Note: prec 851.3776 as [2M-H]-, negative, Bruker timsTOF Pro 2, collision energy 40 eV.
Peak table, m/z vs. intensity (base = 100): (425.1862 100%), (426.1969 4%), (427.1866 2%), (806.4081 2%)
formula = C19H30N4O5S
fragments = 425.1862 C19H29N4O5S-
